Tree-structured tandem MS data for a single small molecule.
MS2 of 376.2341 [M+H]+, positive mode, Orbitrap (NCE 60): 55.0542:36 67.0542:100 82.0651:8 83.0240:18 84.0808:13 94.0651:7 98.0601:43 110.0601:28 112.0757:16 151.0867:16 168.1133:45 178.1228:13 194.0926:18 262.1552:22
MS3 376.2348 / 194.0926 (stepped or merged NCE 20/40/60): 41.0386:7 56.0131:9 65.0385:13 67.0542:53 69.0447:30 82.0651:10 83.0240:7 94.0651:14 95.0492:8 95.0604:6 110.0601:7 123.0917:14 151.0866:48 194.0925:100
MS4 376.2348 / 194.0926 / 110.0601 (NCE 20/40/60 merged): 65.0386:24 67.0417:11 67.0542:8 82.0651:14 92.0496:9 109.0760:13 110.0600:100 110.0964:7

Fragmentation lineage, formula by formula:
C19H30N5O3+, minus C10H18N2O gives C9H12N3O2+, minus C3H4N2O gives C6H8NO+
{"formula": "C19H29N5O3", "smiles": "Cc1noc(C2CCN(C(=O)C3CCN(C(=O)N4CCCC4)CC3)CC2)n1"}
